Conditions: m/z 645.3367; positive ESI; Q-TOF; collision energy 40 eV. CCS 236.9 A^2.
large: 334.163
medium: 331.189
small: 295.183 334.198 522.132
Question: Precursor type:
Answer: [2M+Na]+
Question: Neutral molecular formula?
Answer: C16H25NO5
Question: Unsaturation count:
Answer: 5
